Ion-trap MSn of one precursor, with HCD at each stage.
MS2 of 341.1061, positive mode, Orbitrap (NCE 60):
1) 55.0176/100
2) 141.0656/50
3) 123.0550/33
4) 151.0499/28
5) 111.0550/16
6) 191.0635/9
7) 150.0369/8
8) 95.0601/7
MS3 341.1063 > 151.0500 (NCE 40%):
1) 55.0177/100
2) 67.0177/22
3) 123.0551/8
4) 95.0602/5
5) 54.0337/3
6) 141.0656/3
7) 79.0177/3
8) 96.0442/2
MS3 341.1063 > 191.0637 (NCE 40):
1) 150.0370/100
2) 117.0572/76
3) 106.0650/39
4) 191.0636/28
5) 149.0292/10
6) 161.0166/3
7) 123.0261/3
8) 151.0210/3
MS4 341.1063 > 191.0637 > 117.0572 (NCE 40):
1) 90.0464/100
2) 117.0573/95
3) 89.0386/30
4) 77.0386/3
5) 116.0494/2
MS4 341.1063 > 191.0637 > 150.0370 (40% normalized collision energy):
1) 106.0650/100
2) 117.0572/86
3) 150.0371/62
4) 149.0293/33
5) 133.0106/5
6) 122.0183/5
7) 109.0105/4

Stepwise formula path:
C17H17N4O2S+ -(C10H10N2S)-> C7H7N2O2+
C17H17N4O2S+ -(C7H6N2O2)-> C10H11N2S+ -(C2H4NS)-> C8H7N+
C17H17N4O2S+ -(C7H6N2O2)-> C10H11N2S+ -(C2H3N)-> C8H8NS+
Adduct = [M+H]+
Formula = C17H16N4O2S
Smiles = c1nc(C)cc(=O)n1CC(=O)Nc1ccccc1-c1csc(C)n1
